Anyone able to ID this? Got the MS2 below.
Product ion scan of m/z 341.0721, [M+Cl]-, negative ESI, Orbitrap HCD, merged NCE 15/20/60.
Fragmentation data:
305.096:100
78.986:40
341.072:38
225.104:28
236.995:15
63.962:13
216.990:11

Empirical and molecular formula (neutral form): C15H18N2O3S
Write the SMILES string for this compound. CS(=O)(=O)C1CCCN(C(=O)c2ccc3cc[nH]c3c2)C1
